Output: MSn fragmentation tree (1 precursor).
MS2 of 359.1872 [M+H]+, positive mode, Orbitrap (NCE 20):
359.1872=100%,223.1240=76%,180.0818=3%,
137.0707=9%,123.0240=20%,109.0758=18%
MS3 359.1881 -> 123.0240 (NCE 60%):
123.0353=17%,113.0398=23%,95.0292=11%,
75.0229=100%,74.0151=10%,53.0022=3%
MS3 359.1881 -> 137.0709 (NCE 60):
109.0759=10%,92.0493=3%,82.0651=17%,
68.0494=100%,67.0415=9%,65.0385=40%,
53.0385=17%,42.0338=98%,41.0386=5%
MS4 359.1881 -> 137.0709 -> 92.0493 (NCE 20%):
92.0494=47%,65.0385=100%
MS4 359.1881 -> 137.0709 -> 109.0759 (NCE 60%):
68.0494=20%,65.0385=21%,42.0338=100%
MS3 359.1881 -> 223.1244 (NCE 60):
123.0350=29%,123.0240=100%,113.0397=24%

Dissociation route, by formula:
C19H24FN4O2+ -(C12H20N4O)-> C7H4FO+
C19H24FN4O2+ -(C12H15FN2O)-> C7H9N2O+ -(CH3NO)-> C6H6N+
C19H24FN4O2+ -(C12H15FN2O)-> C7H9N2O+ -(CO)-> C6H9N2+
C19H24FN4O2+ -(C7H8N2O)-> C12H16FN2O+
Formula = C19H23FN4O2
Name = 2-(3,5-dimethyl-1H-pyrazol-4-yl)-1-[4-(4-fluorobenzoyl)-1,4-diazepan-1-yl]ethan-1-one
Smiles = C1CCN(C(=O)Cc2c(C)n[nH]c2C)CCN1C(=O)c1ccc(F)cc1
